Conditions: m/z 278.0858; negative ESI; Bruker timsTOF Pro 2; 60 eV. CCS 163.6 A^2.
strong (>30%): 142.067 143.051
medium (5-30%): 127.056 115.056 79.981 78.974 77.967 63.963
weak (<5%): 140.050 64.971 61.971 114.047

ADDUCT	[M-H]-
NEUTRAL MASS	279.0929
FORMULA	C14H17NO3S
SMILES	CCC(CO)NS(=O)(=O)c1ccc2ccccc2c1
